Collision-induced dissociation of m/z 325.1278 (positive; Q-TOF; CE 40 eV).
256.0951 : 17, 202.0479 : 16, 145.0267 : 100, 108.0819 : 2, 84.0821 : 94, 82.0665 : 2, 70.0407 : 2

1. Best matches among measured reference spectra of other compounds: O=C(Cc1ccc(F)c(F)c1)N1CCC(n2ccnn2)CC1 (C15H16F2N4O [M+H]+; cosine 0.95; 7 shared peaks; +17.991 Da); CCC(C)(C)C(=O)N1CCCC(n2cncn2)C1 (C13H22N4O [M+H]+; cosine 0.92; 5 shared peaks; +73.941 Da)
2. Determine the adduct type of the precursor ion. [M+H]+
3. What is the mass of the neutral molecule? 324.1198
4. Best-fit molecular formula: C15H15F3N4O
5. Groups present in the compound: amide, benzene ring, piperidine, aryl fluoride
6. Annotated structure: O=C(Cc1cc(F)c(F)cc1F)N1CCC(n2ccnn2)CC1
7. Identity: 1-[4-(1H-1,2,3-triazol-1-yl)piperidin-1-yl]-2-(2,4,5-trifluorophenyl)ethan-1-one
